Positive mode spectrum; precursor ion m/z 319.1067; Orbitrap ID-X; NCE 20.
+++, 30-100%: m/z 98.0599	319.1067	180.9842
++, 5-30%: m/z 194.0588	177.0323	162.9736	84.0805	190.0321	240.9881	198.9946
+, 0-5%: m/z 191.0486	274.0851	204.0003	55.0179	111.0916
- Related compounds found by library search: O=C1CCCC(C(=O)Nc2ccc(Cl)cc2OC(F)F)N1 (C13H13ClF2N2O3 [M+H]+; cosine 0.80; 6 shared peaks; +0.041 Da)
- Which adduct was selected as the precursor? [M+H]+
- Candidate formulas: C14H14F4N2O2 (+0.9 ppm), C9H12F2N8O3 (-1.9 ppm), C13H25Cl2FOS (+2.2 ppm), C13H19ClF4O2 (-4.9 ppm); 37 CHNOPSFCl formulas within 5 ppm
- Formula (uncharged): C14H14F4N2O2
- Structurally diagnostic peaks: 84.0805 = tetrahydropyridinium (piperidine type)
- Annotated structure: O=C1CCCC(C(=O)NCc2ccc(F)cc2C(F)(F)F)N1
